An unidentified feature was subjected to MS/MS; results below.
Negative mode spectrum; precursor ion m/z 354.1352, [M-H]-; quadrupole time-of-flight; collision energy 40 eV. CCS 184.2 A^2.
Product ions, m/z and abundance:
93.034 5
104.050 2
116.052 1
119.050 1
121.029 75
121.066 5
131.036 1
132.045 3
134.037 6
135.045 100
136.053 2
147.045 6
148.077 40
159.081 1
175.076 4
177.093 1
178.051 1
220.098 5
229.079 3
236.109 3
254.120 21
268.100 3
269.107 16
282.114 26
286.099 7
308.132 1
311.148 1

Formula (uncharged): C20H21NO5. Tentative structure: O=C(CCc1ccc2c(c1)OCCCO2)NCc1cccc(C(=O)O)c1.
